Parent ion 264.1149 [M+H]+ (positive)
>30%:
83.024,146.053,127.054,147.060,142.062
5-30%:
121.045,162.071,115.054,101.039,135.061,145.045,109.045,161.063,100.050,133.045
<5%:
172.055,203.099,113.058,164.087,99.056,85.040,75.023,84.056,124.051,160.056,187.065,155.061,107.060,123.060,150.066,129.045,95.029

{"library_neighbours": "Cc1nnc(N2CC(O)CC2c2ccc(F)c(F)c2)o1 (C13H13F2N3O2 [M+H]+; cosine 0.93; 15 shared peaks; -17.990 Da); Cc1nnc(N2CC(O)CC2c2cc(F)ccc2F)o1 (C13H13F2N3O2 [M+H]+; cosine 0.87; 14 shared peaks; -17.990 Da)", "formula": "C13H14FN3O2", "fragments": "162.071 C10H9FN+, 147.060 C10H8F+, 146.053 C10H7F+, 142.062 C5H8N3O2+, 127.054 C10H7+, 121.045 C8H6F+, 115.054 C9H7+, 83.024 C3H3N2O+", "groups": "alcohol, benzene ring, pyrrolidine, aryl fluoride", "smiles": "Cc1nnc(N2CC(O)CC2c2ccc(F)cc2)o1", "instrument": "Bruker timsTOF Pro 2", "collision_energy": "40 eV", "ccs": "156.0"}
